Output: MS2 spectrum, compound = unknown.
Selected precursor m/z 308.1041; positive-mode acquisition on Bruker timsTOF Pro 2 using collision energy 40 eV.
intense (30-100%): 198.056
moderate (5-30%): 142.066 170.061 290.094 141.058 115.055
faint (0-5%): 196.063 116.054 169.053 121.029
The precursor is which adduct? [M+H]+. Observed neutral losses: H2O (water) to 290.094. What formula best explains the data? C17H13N3O3. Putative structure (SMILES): O=C(Nc1cnccc1O)c1ccc(Oc2cccnc2)cc1.
